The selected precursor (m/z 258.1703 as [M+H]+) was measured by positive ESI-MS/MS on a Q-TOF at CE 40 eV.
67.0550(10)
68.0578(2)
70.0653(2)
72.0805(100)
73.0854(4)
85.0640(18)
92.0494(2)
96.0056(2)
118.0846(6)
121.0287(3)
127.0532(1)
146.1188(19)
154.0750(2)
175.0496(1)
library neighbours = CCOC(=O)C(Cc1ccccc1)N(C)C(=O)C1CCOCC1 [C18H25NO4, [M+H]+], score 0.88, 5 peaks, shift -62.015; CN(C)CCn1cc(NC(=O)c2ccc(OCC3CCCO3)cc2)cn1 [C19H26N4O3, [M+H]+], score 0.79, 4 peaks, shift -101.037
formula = C13H23NO4
smiles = CCOC(=O)C(C)(C)N(C)C(=O)C1CCOCC1
